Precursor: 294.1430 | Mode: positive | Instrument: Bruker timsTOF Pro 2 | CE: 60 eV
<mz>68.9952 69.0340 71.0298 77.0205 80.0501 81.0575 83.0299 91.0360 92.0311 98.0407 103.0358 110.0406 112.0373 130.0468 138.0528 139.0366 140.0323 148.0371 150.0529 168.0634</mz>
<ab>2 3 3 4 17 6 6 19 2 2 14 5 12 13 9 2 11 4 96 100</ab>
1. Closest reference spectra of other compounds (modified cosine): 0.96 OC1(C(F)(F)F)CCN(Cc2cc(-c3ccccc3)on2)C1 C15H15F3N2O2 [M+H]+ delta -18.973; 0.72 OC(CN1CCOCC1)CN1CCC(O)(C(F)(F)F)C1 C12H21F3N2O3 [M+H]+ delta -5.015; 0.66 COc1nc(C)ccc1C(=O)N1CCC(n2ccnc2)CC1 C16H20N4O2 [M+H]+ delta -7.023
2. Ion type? [M+H]+
3. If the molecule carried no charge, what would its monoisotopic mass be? 293.1351
4. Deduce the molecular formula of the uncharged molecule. C12H18F3N3O2
5. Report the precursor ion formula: C12H19F3N3O2+
6. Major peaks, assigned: 168.0634 C6H9F3NO+, 150.0529 C6H7F3N+, 140.0323 C4H5F3NO+, 138.0528 C5H7F3N+, 130.0468 C6H6F2N+, 112.0373 C3H5F3N+, 103.0358 C5H5F2+, 91.0360 C4H5F2+
7. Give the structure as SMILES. CC(C)(C)c1noc(CN2CCC(O)(C(F)(F)F)C2)n1
